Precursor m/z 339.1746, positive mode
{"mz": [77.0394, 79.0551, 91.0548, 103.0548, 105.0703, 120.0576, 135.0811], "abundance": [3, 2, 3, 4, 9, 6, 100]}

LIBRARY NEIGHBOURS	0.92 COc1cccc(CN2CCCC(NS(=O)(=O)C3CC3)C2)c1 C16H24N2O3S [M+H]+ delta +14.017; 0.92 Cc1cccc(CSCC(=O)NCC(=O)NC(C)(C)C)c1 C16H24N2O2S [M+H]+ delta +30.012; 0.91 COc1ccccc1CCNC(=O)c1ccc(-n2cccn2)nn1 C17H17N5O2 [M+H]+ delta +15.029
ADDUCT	[M+H]+
FORMULA	C17H26N2O3S
SMILES	COc1cc(CN2CCC(S(=O)(=O)N3CCCC3)C2)ccc1C
NAME	1-[(3-methoxy-4-methylphenyl)methyl]-3-(pyrrolidine-1-sulfonyl)pyrrolidine
INSTRUMENT	Bruker timsTOF Pro 2
COLLISION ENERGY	40 eV
